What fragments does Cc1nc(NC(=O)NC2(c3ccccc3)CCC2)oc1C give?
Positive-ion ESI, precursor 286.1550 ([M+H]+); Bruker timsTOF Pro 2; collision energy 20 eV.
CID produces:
m/z 91.055:3, 103.055:11, 113.072:75, 131.086:100, 156.077:45
Ion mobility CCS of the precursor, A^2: 167.3
